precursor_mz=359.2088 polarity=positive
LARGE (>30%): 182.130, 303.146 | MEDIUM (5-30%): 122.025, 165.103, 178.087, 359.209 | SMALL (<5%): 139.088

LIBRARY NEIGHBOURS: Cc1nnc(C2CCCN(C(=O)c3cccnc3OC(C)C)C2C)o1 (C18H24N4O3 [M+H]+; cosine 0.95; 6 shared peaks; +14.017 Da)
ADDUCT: [M+H]+
NEUTRAL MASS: 358.2005
FORMULA: C19H26N4O3
FRAGMENTS: 303.146 C15H19N4O3+, 182.130 C9H16N3O+, 178.087 C10H12NO2+
NEUTRAL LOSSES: C4H8 (butene) to 303.146
SMILES: c1(OCC(C)C)ncccc1C(=O)N1CCCC(c2nnc(C)o2)C1C
INSTRUMENT: Bruker timsTOF Pro 2
COLLISION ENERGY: 20 eV
CCS: 185.8
